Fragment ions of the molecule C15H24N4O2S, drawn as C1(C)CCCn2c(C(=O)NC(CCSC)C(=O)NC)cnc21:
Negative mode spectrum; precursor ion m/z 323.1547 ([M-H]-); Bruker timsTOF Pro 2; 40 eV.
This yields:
112.024|2.7 112.028|13.2 113.035|68.2 135.093|100.0 139.051|5.0 139.054|3.3 187.056|34.2 192.112|2.4 275.152|7.4
Ion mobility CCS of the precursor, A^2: 183.9
